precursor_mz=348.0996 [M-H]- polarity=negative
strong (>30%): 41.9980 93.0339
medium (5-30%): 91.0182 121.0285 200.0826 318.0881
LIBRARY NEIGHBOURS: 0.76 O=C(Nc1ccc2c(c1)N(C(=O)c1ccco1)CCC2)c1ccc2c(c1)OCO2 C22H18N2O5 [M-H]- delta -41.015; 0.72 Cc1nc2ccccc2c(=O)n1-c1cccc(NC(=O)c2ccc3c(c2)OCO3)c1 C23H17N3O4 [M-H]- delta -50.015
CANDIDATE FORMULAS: C13H21Cl2N5O2 (-1.0 ppm), C10H24ClN3O6S (-1.6 ppm), C19H15N3O4 (+1.8 ppm), C13H17F2N3O6 (-4.8 ppm); 42 CHNOPSFCl formulas within 5 ppm
FORMULA: C19H15N3O4
PRECURSOR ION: C19H14N3O4-
FRAGMENTS: 318.0881 C18H12N3O3-; 200.0826 C11H10N3O-; 41.9980 CNO-
NEUTRAL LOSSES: CH2O (formaldehyde) to 318.0881
RDBE: 14
SMILES: Cn1nc(-c2ccc(NC(=O)c3ccc4c(c3)OCO4)cc2)ccc1=O
INSTRUMENT: Orbitrap ID-X
COLLISION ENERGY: 60% (normalized)
